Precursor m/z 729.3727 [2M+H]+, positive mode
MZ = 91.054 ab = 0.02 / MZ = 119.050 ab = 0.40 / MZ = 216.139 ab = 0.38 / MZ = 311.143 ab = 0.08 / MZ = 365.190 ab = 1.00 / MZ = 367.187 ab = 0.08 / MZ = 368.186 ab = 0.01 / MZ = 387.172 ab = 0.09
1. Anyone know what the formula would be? C19H28N2O3S
2. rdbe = 7
3. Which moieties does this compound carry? amide; sulfonamide; benzene ring
4. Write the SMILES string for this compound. Cc1cccc(C(=O)N2CCCC(N(C3CCC3)S(C)(=O)=O)CC2)c1
5. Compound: N-cyclobutyl-N-[1-(3-methylbenzoyl)azepan-4-yl]methanesulfonamide
6. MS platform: Bruker timsTOF Pro 2
7. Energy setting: 20/40/60 eV combined
8. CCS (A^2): 266.4
